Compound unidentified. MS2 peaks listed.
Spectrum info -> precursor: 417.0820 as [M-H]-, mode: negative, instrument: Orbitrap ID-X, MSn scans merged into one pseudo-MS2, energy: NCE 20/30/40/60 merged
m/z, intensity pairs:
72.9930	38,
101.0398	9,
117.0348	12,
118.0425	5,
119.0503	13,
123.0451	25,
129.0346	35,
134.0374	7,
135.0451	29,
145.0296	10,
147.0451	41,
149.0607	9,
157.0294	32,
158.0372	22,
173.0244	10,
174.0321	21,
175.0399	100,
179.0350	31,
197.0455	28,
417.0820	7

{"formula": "C20H18O10", "smiles": "O=C(O)Cc1c(C=CC(=O)OC(Cc2ccc(O)c(O)c2)C(=O)O)ccc(O)c1O", "name": "Salvianolic acid D"}
